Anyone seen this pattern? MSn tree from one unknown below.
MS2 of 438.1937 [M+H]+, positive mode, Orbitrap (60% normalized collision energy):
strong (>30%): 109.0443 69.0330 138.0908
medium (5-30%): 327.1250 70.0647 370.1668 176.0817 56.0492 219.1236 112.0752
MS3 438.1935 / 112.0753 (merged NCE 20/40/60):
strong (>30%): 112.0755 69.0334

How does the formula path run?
C23H25FN5O3+, minus C17H15FN4O2 gives C6H10NO+
FORMULA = C23H24FN5O3
SMILES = Cn1c(=O)n(Cc2ccccc2F)c(=O)c2c(N3CCN(C(=O)C4CC4)CC3)ccnc21
